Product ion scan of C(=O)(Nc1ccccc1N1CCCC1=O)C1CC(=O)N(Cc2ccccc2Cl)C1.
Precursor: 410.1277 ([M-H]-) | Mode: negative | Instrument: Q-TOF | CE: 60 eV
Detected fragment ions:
107.062	77
117.047	447
130.054	44
131.062	247
133.041	1000
145.078	74
155.062	743
157.077	739
173.074	45
227.082	21
